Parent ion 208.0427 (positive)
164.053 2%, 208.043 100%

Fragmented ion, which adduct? [M+H]+. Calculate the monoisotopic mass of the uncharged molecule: 207.0354. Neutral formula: C10H9NO2S. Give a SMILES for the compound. Cc1cc(C)c2cc(C(=O)O)sc2n1. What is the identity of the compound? 4,6-dimethylthieno[2,3-b]pyridine-2-carboxylic acid. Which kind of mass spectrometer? Orbitrap ID-X. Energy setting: NCE 20%.
